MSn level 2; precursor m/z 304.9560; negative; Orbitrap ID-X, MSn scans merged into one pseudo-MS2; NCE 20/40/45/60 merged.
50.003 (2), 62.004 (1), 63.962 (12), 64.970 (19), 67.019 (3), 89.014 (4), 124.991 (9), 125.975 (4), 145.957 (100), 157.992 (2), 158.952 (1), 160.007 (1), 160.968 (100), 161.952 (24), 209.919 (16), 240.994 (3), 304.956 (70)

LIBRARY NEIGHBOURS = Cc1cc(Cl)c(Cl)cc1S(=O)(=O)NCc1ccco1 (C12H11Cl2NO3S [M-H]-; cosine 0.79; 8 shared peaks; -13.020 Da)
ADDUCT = [M-H]-
CANDIDATE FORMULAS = C10H8Cl2N2O3S (0.0 ppm), C7H2F4O9 (-0.7 ppm), C8H10Cl2F2N2S2 (+0.7 ppm), C13H4Cl2F4 (+2.2 ppm), C11ClF5N2O (+4.4 ppm); 30 CHNOPSFCl formulas within 5 ppm
FORMULA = C10H8Cl2N2O3S
PRECURSOR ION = C10H7Cl2N2O3S-
SMILES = Clc1ncc(S(=O)(=O)NCc2ccco2)cc1Cl
NAME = 5,6-dichloro-N-(furan-2-ylmethyl)pyridine-3-sulfonamide
